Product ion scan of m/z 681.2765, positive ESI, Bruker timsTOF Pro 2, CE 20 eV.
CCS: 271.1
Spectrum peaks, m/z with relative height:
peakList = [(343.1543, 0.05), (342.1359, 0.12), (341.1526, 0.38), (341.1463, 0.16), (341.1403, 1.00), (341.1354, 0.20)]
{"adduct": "[2M+H]+", "neutral_mass": "340.1336", "formula": "C18H17FN4O2"}
